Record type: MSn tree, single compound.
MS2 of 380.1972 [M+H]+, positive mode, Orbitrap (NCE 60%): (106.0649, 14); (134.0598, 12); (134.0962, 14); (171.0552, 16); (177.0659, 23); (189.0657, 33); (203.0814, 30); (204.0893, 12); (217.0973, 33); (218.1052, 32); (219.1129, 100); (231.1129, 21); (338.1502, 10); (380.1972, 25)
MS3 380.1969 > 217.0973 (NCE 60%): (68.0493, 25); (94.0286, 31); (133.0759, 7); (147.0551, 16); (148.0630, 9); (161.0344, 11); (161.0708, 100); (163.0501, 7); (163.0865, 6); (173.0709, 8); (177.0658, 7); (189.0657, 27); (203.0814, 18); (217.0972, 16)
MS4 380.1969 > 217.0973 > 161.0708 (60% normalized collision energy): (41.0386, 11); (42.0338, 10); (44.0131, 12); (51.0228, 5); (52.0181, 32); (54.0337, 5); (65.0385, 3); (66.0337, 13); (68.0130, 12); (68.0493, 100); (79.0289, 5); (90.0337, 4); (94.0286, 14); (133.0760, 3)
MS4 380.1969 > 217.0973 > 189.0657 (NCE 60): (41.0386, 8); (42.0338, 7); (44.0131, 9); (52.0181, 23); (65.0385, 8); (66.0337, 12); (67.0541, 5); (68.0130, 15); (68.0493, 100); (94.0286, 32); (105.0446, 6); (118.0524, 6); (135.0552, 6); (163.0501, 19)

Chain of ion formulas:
C22H26N3O3+ -(C10H13NO)-> C12H13N2O2+ -(C3H4O)-> C9H9N2O+
C22H26N3O3+ -(C10H13NO)-> C12H13N2O2+ -(C2H4)-> C10H9N2O2+
{"formula": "C22H25N3O3", "smiles": "CCc1ccc(NC(=O)Cn2c(C(C)C)nc3cc4c(cc32)OCCO4)cc1", "name": "N-(4-ethylphenyl)-2-(2-isopropyl-6,7-dihydro-1H-[1,4]dioxino[2,3-f]benzimidazol-1-yl)acetamide"}
